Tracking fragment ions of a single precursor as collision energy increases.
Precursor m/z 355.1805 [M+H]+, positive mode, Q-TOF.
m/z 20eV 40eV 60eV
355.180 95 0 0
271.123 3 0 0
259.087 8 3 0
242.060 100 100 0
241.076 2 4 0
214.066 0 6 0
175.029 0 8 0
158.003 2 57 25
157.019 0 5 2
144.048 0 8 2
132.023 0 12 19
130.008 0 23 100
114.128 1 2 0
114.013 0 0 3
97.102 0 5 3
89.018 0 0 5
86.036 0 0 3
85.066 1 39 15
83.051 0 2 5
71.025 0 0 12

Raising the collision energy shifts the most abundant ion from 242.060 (C9H12N3O3S+) to 130.008 (C3H4N3OS+).
fragments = 242.060 C9H12N3O3S+; 158.003 C4H4N3O2S+; 132.023 C3H6N3OS+; 130.008 C3H4N3OS+; 85.066 C5H9O+
formula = C16H26N4O3S
smiles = c1(SCC(=O)NC2CCCCCC2)n[nH]c(=O)n1CC1CCCO1
